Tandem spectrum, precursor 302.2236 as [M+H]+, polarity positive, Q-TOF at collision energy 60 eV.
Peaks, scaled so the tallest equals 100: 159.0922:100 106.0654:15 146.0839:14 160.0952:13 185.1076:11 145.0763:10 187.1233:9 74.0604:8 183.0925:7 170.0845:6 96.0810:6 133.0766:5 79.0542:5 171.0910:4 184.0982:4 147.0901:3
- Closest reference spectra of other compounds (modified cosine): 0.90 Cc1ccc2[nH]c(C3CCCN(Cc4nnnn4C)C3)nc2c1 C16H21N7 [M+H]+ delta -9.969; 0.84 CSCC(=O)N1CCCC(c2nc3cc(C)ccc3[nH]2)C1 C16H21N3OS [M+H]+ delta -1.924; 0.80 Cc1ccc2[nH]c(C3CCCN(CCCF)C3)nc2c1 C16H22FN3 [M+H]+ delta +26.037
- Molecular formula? C18H27N3O
- Ion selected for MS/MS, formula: C18H28N3O+
- What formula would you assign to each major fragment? 185.1076 C12H13N2+, 159.0922 C10H11N2+, 146.0839 C9H10N2+
- Suggested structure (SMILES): Cc1ccc2[nH]c(C3CCCN(CCC(C)(C)O)C3)nc2c1
